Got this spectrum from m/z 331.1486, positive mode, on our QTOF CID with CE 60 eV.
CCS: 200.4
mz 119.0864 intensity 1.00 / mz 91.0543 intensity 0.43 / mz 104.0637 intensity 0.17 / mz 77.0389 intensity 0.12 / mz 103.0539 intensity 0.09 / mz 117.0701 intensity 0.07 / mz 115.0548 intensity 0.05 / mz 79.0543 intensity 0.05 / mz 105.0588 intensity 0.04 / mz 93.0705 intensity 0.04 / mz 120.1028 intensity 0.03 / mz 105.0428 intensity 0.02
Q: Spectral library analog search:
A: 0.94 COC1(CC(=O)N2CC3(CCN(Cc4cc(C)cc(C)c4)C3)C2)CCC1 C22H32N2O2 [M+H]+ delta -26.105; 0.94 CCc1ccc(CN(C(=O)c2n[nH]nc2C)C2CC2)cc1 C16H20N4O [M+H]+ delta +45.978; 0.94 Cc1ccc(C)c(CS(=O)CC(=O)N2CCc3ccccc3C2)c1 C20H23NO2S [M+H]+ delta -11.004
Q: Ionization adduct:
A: [M+H]+
Q: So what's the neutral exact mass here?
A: 330.1402
Q: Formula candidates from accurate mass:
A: C9H24FN6O2PS (+3.1 ppm), C18H22N2O2S (+3.4 ppm), C11H25ClFN4O2P (+7.7 ppm); 57 CHNOPSFCl formulas within 10 ppm
Q: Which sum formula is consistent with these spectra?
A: C18H22N2O2S
Q: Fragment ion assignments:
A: 119.0864 C9H11+; 104.0637 C8H8+; 91.0543 C7H7+
Q: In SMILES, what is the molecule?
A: Cc1ccc(CNc2cccc(S(=O)(=O)NC3CC3)c2)cc1C
